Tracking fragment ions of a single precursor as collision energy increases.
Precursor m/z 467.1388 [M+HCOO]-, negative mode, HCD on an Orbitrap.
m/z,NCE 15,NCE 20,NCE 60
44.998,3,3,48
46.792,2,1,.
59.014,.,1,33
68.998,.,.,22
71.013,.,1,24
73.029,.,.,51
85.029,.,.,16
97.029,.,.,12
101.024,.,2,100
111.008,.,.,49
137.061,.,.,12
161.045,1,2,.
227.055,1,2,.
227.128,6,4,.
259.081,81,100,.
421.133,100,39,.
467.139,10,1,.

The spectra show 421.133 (C17H25O12-) as the strongest signal at low energy, with 101.024 (C4H5O3-) taking its place at high energy.
Question: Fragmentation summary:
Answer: 421.133 C17H25O12-; 259.081 C11H15O7-; 137.061 C8H9O2-; 111.008 C5H3O3-; 101.024 C4H5O3-; 97.029 C5H5O2-; 85.029 C4H5O2-; 73.029 C3H5O2-
Question: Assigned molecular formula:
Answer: C17H26O12
Question: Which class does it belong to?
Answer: Terpene glycosides
Question: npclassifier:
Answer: Terpenoids / Monoterpenoids / Iridoids monoterpenoids
Question: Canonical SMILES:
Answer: COC(=O)C1=COC(OC2OC(CO)C(O)C(O)C2O)C2C1C(O)C(O)C2(C)O
Question: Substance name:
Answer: Lamalbid
